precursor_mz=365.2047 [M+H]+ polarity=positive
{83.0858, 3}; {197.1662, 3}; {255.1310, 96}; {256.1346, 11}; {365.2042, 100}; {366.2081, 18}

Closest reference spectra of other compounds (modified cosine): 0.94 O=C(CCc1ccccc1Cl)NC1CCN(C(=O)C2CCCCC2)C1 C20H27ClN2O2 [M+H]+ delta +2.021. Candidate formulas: C20H29FN2OS (-2.9 ppm), C14H28F4N2O4 (-3.0 ppm), C20H26F2N2O2 (+3.3 ppm), C22H33ClS (-4.7 ppm), C16H29FN2O6 (-9.7 ppm); 44 CHNOPSFCl formulas within 10 ppm. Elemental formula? C20H26F2N2O2. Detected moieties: amide; benzene ring; pyrrolidine; aryl fluoride. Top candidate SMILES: O=C(CCc1cccc(F)c1F)NC1CCN(C(=O)C2CCCCC2)C1. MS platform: Bruker timsTOF Pro 2. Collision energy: 20 eV. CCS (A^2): 181.2.
